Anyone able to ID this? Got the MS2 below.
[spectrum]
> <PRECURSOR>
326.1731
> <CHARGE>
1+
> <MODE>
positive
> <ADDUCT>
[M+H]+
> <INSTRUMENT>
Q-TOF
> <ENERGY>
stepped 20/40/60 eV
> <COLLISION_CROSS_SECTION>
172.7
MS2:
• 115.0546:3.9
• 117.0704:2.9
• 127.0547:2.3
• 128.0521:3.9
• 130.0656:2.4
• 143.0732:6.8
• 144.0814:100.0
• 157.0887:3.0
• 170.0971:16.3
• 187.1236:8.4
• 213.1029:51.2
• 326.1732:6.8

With [M+H]+ as the ion type, we get M = 326.1731 - 1.0073 = 325.1658.
Got 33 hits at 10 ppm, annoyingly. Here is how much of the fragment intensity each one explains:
C13H20FN7O2 -1.3 ppm, 73%
C16H19N7O +2.2 ppm, 98%
C9H24N7O4P +9.5 ppm, 93%
Fragments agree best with C16H19N7O, which has 11 rings plus double bonds and a +2.2 ppm error.
Peak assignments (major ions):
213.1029 C13H13N2O+, loss of C3H7N5
187.1236 C12H15N2+, loss of C4H5N5O
170.0971 C12H12N+, loss of C4H8N6O
157.0887 C11H11N+, loss of C5H9N6O
144.0814 C10H10N+, loss of C6H10N6O
143.0732 C10H9N+, loss of C6H11N6O
115.0546 C9H7+, loss of C7H13N7O
Each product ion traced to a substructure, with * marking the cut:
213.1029 *C(=O)N1CCCn2c(cc3ccccc32)C1
187.1236 *N1CCCn2c(cc3ccccc32)C1
170.0971 *CCCn1c(C*)cc2ccccc21
In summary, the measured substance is c12cc3ccccc3n1CCCN(C(=O)NCc1nnn(C)n1)C2, of composition C16H19N7O.
